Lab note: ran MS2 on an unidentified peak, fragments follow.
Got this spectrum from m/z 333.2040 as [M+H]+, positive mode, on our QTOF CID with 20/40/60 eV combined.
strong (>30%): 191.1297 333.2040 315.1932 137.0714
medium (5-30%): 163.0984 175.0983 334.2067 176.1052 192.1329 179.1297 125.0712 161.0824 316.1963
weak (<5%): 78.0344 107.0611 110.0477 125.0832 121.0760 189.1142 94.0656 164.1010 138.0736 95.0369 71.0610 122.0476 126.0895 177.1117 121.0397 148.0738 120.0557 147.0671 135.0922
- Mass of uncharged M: 332.1961
- What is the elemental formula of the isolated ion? C16H25N6O2+
- Main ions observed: 315.1932 C16H23N6O+, 191.1297 C10H15N4+, 137.0714 C7H9N2O+
- Assignment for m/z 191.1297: C10H15N4+
- NEUTRAL_LOSSES: H2O (water) to 315.1932
- Elemental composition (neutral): C16H24N6O2
- Rings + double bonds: 8
- Groups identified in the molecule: alcohol; methoxy; aniline nitrogen; pyridine
- What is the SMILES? COc1cccnc1NCC1CC(c2nnc(N(C)C)[nH]2)CC1O
